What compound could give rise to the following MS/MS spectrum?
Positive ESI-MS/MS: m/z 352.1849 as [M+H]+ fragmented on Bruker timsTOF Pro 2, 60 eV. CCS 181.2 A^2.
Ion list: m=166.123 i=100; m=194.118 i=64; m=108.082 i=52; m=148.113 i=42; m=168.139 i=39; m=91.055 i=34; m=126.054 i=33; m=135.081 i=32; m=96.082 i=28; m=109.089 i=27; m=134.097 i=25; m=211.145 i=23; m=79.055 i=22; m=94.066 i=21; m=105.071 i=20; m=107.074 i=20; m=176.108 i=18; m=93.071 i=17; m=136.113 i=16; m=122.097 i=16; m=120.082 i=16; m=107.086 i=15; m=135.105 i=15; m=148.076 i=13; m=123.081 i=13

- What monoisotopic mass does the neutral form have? 351.1770
- Formula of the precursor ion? C15H25F3N3O3+
- The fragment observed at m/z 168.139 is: C10H18NO+
- For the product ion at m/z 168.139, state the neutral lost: C5H7F3N2O2
- Give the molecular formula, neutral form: C15H24F3N3O3
- What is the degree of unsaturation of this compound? 4
- Substructures: amide; tertiary amine; piperidine; trifluoromethyl
- Please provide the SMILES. C(=O)(CN1CCC(C2OCCC2C(N)=O)CC1)N(C)CC(F)(F)F
